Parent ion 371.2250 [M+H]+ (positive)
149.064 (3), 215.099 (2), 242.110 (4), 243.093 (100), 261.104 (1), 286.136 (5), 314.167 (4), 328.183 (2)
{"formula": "C21H27FN4O", "fragments": "314.167 C18H21FN3O+, 286.136 C16H17FN3O+, 243.093 C14H12FN2O+, 242.110 C14H13FN3+", "smiles": "CCN1CCN(C(=O)c2nn(-c3cc(C)ccc3F)c3c2CCC3)C(C)C1", "name": "4-ethyl-1-[1-(2-fluoro-5-methylphenyl)-1H,4H,5H,6H-cyclopenta[c]pyrazole-3-carbonyl]-2-methylpiperazine", "instrument": "Bruker timsTOF Pro 2", "collision_energy": "40 eV", "ccs": "190.4"}
